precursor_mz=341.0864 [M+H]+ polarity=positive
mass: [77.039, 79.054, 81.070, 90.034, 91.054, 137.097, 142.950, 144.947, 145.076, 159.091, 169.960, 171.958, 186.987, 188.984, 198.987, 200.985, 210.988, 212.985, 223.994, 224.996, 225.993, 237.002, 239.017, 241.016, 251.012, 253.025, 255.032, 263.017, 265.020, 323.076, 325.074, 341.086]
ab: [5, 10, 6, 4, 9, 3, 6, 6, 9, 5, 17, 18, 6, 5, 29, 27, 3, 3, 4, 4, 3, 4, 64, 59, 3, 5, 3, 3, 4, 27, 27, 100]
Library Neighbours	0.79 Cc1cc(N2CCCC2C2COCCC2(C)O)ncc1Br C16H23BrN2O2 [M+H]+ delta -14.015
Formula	C15H21BrN2O2
Fragments	323.076 C15H20BrN2O+; 239.017 C10H12BrN2+; 198.987 C7H8BrN2+
Smiles	Cc1nc(N2CCCC2C2COCCC2O)ccc1Br
Instrument	Bruker timsTOF Pro 2
Collision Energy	20/40/60 eV combined
Ccs	166.9
